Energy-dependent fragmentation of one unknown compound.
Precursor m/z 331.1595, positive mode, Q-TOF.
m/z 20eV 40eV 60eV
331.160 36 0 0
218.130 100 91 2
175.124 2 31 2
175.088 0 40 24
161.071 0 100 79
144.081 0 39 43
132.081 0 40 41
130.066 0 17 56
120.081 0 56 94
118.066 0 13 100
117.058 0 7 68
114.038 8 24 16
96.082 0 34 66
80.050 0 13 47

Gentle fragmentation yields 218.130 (C12H16N3O+) as the main ion, while stronger fragmentation makes 118.066 (C8H8N+) the main ion.
Fragmented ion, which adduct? [M+H]+
Formula: C17H22N4OS
Which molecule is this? 3-{[(2R,3S)-1-methyl-2-(pyridin-3-yl)pyrrolidin-3-yl]methyl}-1-(4-methylthiophen-3-yl)urea
What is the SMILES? N(CC1CCN(C)C1c1cccnc1)C(=O)Nc1cscc1C
